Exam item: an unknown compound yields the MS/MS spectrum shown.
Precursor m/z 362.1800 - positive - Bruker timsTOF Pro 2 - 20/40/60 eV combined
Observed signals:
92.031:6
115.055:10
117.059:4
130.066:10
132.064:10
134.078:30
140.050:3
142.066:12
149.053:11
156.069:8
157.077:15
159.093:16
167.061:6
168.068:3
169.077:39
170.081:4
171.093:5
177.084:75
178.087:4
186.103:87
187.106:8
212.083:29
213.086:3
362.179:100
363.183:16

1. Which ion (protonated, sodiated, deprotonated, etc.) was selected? [M+H]+
2. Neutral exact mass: 361.1714
3. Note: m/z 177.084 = C7H11F2N2O+
4. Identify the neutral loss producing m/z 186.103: C10H9FN2
5. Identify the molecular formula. C18H21F2N5O
6. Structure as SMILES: O=C(NC1CCN(CC(F)F)C1)N1Cc2cnn(-c3ccccc3)c2C1
